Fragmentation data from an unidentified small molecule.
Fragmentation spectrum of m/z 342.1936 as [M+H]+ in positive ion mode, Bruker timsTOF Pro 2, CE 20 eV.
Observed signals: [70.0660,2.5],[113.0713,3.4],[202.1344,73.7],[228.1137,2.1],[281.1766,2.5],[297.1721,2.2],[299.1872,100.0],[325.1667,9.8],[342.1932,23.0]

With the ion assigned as [M+H]+, the free molecule has mass 342.1936 - 1.0073 = 341.1863.
10 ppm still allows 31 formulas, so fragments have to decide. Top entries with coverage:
C10H25ClFN9O +2.5 ppm, 97%
C9H25FN9O2P +3.0 ppm, 99%
C18H23N5O2 +3.4 ppm, 99%
C10H27N7O4S +5.3 ppm, 59%
Coverage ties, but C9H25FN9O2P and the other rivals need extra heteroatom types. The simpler C18H23N5O2 is right (+3.4 ppm; RDBE 10).
Can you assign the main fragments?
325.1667 C18H21N4O2+, loss of ammonia (H3N)
299.1872 C17H23N4O+, loss of isocyanic acid (CHNO)
202.1344 C12H16N3+, loss of C6H8N2O2
113.0713 C5H9N2O+, loss of C13H15N3O
These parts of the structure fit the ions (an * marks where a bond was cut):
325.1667 *C(=O)N1CCCC1C(=O)Nc1cc(C)n(-c2cc(C)cc(C)c2)n1
299.1872 *N1CCCC1C(=O)Nc1cc(C)n(-c2cc(C)cc(C)c2)n1
202.1344 *Nc1cc(C)n(-c2cc(C)cc(C)c2)n1
113.0713 *C1CCCN1C(N)=O
Formula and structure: C18H23N5O2; Cc1cc(C)cc(-n2nc(NC(=O)C3CCCN3C(N)=O)cc2C)c1
